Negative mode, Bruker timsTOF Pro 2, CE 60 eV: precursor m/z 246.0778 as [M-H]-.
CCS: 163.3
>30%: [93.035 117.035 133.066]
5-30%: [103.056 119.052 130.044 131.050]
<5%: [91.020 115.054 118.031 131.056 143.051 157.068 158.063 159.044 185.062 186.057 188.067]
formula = C13H13NO4
name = 2-[(3-methyl-1-benzofuran-2-yl)formamido]propanoic acid
smiles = Cc1c(C(=O)NC(C)C(=O)O)oc2ccccc12
